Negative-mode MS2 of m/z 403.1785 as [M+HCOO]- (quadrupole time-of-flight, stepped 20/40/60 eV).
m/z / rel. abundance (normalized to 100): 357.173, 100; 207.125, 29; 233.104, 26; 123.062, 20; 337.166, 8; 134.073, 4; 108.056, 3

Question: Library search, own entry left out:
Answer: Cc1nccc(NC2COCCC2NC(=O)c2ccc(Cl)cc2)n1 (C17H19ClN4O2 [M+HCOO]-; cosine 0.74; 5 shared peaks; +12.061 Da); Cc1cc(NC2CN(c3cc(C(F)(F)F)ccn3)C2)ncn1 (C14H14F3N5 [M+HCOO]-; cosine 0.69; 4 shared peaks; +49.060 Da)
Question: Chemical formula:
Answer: C19H23FN4O2
Question: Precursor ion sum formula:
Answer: C20H24FN4O4-
Question: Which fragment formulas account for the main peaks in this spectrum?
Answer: 357.173 C19H22FN4O2-, 233.104 C11H13N4O2-, 207.125 C10H15N4O-
Question: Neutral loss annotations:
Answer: CH2O2 (formic acid from the adduct) to 357.173
Question: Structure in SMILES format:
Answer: Cc1ccc(F)c(CC(=O)NC2CCOCC2Nc2ccnc(C)n2)c1
Question: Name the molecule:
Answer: 2-(2-fluoro-5-methylphenyl)-N-[(3S,4S)-3-[(2-methylpyrimidin-4-yl)amino]oxan-4-yl]acetamide
